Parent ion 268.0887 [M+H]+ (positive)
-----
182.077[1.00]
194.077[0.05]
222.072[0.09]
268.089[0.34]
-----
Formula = C12H11F2N3O2
Groups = carboxylic acid, benzene ring, aryl fluoride
Smiles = CC(C)c1c(C(=O)O)nnn1-c1ccc(F)cc1F
Instrument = Orbitrap ID-X
Collision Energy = NCE 20%
